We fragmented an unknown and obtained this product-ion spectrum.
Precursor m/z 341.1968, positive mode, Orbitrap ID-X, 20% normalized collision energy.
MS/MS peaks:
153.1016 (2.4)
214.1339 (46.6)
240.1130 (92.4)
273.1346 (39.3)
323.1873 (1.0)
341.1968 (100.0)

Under [M+H]+, neutral M equals 341.1968 - 1.0073 = 340.1895 Da.
My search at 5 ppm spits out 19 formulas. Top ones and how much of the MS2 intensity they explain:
C9H22F2N10O2 0.0 ppm, 100%
C19H24N4O2 -1.2 ppm, 100%
C10H26FN8O2P -1.5 ppm, 100%
Equal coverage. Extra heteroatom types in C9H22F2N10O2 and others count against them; C19H24N4O2 stands (-1.2 ppm, RDBE 10).
Explaining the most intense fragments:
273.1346 C14H17N4O2+, loss of C5H8
240.1130 C14H14N3O+, loss of C5H11NO
214.1339 C13H16N3+, loss of C6H9NO2
Best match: 4-(1,8-naphthyridin-2-yl)-N-[(oxolan-2-yl)methyl]piperidine-1-carboxamide (C19H24N4O2), SMILES O=C(NCC1CCCO1)N1CCC(c2ccc3cccnc3n2)CC1
